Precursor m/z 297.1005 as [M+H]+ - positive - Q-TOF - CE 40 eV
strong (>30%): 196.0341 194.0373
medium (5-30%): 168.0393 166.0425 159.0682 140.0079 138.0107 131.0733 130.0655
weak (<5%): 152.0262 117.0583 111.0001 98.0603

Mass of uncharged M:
296.0928
Interpret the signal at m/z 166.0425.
C9H9ClN+
Elemental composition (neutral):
C14H17ClN2O3
Proposed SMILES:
c1cccc(N2CC(NC(=O)C(C)(C)O)CC2=O)c1Cl
